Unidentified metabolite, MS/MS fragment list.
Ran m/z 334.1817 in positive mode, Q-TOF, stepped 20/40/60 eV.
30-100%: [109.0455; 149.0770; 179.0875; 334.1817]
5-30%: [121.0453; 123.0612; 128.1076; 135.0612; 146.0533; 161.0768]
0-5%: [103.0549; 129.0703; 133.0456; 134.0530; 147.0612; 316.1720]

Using [M+H]+, the arithmetic 334.1817 - 1.0073 gives 333.1744 Da for M.
29 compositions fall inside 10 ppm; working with C19H24FNO3 (+1.2 ppm; RDBE 8).
Fragment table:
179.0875 C11H12FO+, loss of C8H13NO2
161.0768 C11H10F+, loss of C8H15NO3
149.0770 C10H10F+, loss of C9H15NO3
146.0533 C10H7F+, loss of C9H18NO3
135.0612 C9H8F+, loss of C10H17NO3
128.1076 C7H14NO+, loss of C12H11FO2
123.0612 C8H8F+, loss of C11H17NO3
121.0453 C8H6F+, loss of C11H19NO3
109.0455 C7H6F+, loss of C12H19NO3; fluorobenzyl
Bond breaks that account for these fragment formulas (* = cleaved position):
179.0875 *C1(c2cccc(F)c2)CCOCC1
128.1076 *N1CCC2(CCOC2)C1
Conclusion: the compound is O=C(N1CCC2(CCOC2)C1)C1(c2cccc(F)c2)CCOCC1, formula C19H24FNO3.
